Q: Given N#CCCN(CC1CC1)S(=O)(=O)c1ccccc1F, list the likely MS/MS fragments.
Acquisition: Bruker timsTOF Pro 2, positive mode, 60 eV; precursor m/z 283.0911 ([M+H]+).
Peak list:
74.015 (11), 75.023 (31), 79.054 (5), 80.049 (5), 91.054 (8), 93.058 (6), 94.065 (8), 95.029 (100), 96.081 (5), 106.065 (14), 108.081 (7), 123.036 (6)
